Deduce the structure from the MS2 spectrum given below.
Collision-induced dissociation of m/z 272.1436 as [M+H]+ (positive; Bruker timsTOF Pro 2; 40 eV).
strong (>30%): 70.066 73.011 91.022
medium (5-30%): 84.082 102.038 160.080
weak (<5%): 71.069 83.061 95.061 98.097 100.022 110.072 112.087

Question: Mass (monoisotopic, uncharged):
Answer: 271.1354
Question: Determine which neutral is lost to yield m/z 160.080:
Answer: C5H8N2O
Question: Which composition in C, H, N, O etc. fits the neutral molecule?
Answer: C12H21N3O2S
Question: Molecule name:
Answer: 2,6-dimethyl-4-[(5-propyl-1,2,4-oxadiazol-3-yl)methyl]-1lambda4-thiomorpholin-1-one
Question: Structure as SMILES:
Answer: CCCc1nc(CN2CC(C)S(=O)C(C)C2)no1
